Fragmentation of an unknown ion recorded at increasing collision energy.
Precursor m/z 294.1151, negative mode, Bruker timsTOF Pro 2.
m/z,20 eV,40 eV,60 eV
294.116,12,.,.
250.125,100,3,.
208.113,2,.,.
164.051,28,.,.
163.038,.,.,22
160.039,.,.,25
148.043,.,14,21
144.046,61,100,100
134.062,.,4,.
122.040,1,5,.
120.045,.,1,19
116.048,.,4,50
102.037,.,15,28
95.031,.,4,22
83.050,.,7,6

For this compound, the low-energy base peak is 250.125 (C14H17FNO2-) and the high-energy base peak is 144.046 (C9H6NO-).
Which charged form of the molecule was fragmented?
[M-H]-
Which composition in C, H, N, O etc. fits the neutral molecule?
C15H18FNO4
In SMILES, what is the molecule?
O=C(O)Cc1ccc(NC(=O)COC2CCCC2)cc1F
